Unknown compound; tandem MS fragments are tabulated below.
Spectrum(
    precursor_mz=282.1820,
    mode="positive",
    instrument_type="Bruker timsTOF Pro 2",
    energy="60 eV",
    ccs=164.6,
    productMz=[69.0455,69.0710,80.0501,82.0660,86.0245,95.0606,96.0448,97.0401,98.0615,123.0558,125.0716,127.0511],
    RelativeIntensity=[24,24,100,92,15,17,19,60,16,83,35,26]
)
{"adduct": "[M+H]+", "formula": "C14H23N3O3", "smiles": "C1(N(C)C(=O)N2CCC3OCC(=O)NC3C2)CCCC1"}
